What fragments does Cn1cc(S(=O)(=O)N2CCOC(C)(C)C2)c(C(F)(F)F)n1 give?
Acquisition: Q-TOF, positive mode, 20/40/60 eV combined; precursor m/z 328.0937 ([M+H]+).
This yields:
tall, 30-100% | 84.0810 115.0997
medium, 5-30% | 114.0918 212.9941 256.0353 328.0935
short, 0-5% | 149.0319 190.0088
Collision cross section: 161.1
